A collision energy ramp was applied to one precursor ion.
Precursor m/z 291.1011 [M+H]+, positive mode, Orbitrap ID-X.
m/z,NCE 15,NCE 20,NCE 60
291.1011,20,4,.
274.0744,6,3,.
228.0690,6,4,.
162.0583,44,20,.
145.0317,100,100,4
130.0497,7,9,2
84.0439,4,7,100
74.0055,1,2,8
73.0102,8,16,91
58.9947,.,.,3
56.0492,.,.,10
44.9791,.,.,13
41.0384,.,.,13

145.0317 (C6H9O2S+) dominates at low energy and 84.0439 (C4H6NO+) at high energy.
Q: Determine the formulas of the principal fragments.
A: 162.0583 C6H12NO2S+, 145.0317 C6H9O2S+, 84.0439 C4H6NO+, 73.0102 C3H5S+, 56.0492 C3H6N+, 44.9791 CHS+, 41.0384 C3H5+
Q: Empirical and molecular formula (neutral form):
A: C11H18N2O5S
Q: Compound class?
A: Carboxylic acids and derivatives
Q: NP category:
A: Amino acids and Peptides / Small peptides / Dipeptides
Q: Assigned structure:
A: C=CCSCC(NC(=O)CCC(N)C(=O)O)C(=O)O
Q: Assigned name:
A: gamma-Glutamyl-S-allylcysteine
